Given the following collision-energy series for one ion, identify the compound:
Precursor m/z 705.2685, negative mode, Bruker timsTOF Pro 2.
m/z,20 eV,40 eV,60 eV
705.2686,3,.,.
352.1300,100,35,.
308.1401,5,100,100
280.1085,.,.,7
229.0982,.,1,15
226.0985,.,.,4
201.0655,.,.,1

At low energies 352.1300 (C19H18N3O4-) dominates the spectrum; 308.1401 (C18H18N3O2-) does so at high energies.
Adduct: [2M-H]-
Fragments: 352.1300 C19H18N3O4-; 308.1401 C18H18N3O2-; 229.0982 C13H13N2O2-
Formula: C19H19N3O4
Smiles: O=C(Nc1cccc(CNC(=O)C2(C(=O)O)CCC2)c1)c1ccncc1
